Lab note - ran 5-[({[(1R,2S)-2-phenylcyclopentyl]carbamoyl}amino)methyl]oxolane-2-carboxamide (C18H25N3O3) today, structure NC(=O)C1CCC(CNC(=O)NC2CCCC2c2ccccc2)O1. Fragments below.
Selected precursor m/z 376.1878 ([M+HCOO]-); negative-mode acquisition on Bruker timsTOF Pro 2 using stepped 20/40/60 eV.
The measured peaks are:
>30%: [143.082 / 330.183]
5-30%: [186.089 / 376.188]
